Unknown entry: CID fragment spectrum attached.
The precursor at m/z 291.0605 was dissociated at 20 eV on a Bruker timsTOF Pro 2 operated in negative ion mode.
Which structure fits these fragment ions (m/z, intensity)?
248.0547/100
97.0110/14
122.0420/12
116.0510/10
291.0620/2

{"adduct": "[M-H]-", "fragments": "248.0547 C13H11FNOS-; 122.0420 C7H5FN-; 116.0510 C8H6N-; 97.0110 C5H5S-", "formula": "C14H13FN2O2S", "smiles": "Cc1cscc1C(=O)NC(C(N)=O)c1ccc(F)cc1"}
